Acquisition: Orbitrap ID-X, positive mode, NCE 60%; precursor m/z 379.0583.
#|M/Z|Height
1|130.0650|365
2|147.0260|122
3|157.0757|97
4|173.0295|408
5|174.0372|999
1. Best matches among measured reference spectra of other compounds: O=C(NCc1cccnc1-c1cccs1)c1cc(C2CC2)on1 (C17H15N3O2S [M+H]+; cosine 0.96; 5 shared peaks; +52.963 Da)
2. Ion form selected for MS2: [M+H]+
3. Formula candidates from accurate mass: C17H15FN2O3S2 (+0.6 ppm), C17H13ClF2N4S (-1.9 ppm), C10H19ClN2O9S (+2.8 ppm), C16H20ClFO3S2 (-4.3 ppm); 99 CHNOPSFCl formulas within 5 ppm
4. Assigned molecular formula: C17H15FN2O3S2
5. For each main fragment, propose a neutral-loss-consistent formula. 174.0372 C10H8NS+
6. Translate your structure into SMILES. COc1ccc(F)cc1S(=O)(=O)NCc1cccnc1-c1ccsc1
